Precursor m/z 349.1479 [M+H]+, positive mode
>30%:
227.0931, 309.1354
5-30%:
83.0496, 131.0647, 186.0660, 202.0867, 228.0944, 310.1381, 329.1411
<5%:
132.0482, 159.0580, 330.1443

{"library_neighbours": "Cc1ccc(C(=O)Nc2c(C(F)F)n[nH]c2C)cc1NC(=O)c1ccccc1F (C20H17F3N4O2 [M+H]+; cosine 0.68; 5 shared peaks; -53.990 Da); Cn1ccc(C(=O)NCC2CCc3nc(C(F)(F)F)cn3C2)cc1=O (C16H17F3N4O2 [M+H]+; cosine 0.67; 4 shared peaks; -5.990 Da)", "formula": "C17H18F2N4O2", "fragments": "329.1411 C17H18FN4O2+, 309.1354 C17H17N4O2+, 227.0931 C12H11N4O+, 202.0867 C12H12NO2+, 83.0496 C5H7O+", "name": "N-[3-(difluoromethyl)-5-methyl-1H-pyrazol-4-yl]-3-(2-methylcyclopropaneamido)benzamide", "smiles": "c1c(NC(=O)C2CC2C)cccc1C(=O)Nc1c(C(F)F)n[nH]c1C", "instrument": "Bruker timsTOF Pro 2", "collision_energy": "stepped 20/40/60 eV", "ccs": "188.1"}
